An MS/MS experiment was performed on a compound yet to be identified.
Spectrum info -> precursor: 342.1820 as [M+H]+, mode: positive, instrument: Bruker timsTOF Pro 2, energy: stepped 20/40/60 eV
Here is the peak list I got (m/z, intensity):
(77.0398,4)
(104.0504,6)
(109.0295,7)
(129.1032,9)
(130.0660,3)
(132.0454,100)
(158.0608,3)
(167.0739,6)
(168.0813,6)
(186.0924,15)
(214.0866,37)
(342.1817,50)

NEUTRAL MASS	341.1739
PRECURSOR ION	C19H24N3O3+
FRAGMENTS	214.0866 C13H12NO2+, 186.0924 C12H12NO+, 132.0454 C8H6NO+
DIAGNOSTIC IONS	77.0398 = phenyl
FORMULA	C19H23N3O3
RDBE	10
GROUPS	amide; tertiary amine; benzene ring; piperidine; furan
SMILES	Cc1ccoc1C(=O)Nc1ccccc1CN1CCCC(C(N)=O)C1
